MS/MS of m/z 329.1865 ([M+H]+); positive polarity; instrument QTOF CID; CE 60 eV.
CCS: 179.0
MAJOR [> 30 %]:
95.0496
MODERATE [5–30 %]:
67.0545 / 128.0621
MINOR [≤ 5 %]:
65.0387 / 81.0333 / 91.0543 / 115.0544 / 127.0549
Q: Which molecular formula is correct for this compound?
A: C19H24N2O3
Q: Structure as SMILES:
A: CC(c1ccco1)N(C)C(=O)NCC1CCOC1c1ccccc1
